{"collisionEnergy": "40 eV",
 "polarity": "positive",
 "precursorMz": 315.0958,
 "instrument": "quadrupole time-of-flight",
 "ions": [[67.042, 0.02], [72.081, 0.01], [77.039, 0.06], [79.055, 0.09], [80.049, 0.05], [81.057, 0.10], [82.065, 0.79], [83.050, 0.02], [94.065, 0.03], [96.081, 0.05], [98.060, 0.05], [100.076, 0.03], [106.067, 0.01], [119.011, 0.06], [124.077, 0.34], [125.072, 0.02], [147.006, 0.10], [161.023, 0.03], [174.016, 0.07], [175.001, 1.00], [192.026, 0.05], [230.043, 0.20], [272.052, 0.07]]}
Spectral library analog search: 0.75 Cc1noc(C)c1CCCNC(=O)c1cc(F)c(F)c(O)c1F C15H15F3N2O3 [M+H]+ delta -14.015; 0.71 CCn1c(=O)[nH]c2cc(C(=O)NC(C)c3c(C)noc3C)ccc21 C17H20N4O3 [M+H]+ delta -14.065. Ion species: [M+H]+. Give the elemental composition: C14H13F3N2O3. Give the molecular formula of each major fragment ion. 175.001 C7H2F3O2+, 174.016 C7H3F3NO+, 147.006 C6H2F3O+, 82.065 C5H8N+, 81.057 C5H7N+. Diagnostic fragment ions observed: 77.039 = phenyl. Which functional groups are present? amide, phenol, benzene ring, aryl fluoride. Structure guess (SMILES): Cc1noc(C)c1C(C)NC(=O)c1cc(F)c(F)c(O)c1F.
